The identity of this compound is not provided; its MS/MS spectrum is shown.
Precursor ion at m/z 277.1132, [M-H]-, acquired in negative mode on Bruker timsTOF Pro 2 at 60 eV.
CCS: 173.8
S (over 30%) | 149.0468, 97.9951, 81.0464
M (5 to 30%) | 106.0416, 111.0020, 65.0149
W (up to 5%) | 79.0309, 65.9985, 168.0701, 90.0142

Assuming [M-H]-, subtracting the adduct gives 277.1132 + 1.0073 = 278.1205 Da for the neutral.
For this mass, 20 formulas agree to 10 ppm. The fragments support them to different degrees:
C13H18N4OS +1.2 ppm, 100%
C12H20ClFN2O2 +2.7 ppm, 100%
C11H20FN2O3P +3.3 ppm, 100%
C11H23N2O2PS -4.7 ppm, 100%
C12H23ClN2OS -5.3 ppm, 99%
Tied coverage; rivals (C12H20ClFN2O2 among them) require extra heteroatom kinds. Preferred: C13H18N4OS, +1.2 ppm, RDBE 7.
Reading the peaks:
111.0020 C4H3N2S-, loss of C9H14N2O
106.0416 C5H4N3-, loss of C8H13NOS
97.9951 C3H2N2S-, loss of C10H15N2O
81.0464 C4H5N2-, loss of C9H12N2OS
79.0309 C4H3N2-, loss of C9H14N2OS
65.0149 C3HN2-, loss of C10H16N2OS
Assign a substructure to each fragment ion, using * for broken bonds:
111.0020 *Cc1csc(N*)n1
97.9951 *Nc1nc(*)cs1
81.0464 *c1cnn(C)c1
79.0309 *c1cnn(C)c1
Identification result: N-[4-(2,2-dimethylpropyl)-1,3-thiazol-2-yl]-1-methyl-1H-pyrazole-4-carboxamide (C13H18N4OS) with SMILES Cn1cc(C(=O)Nc2nc(CC(C)(C)C)cs2)cn1.
